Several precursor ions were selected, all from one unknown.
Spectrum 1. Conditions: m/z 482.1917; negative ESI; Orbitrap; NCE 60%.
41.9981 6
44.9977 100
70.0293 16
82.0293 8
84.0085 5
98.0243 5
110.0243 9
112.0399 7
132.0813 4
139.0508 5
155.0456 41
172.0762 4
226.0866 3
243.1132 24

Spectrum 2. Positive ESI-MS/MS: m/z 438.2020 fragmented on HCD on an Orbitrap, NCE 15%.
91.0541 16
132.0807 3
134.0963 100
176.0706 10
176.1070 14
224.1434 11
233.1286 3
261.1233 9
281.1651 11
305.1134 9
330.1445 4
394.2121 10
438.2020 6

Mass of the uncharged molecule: 437.1935 from 482.1917 as [M+HCOO]-, 437.1947 from 438.2020 as [M+H]+.
1. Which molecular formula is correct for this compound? C24H27N3O5
2. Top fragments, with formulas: from the [M+H]+ precursor, 394.2121 C23H28N3O3+; 176.1070 C11H14NO+; 176.0706 C10H10NO2+; 134.0963 C9H12N+; 91.0541 C7H7+
3. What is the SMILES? O=C(NCC(=O)N1CCc2ccccc2C1)C1CC(O)CN1C(=O)OCc1ccccc1
